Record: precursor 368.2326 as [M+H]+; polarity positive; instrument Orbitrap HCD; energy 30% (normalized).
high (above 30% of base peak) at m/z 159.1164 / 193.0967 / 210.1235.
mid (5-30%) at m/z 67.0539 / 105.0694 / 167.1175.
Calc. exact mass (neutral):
367.2260
What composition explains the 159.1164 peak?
C12H15+
What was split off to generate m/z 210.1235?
C12H14
Write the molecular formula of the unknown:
C22H29N3O2
What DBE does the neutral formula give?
10
Functional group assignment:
amide; benzene ring; imidazole
Identify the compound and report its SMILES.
c1cnc(C2OCCC2C(=O)NC2(c3cccc(C)c3)CCCC2)n1CC
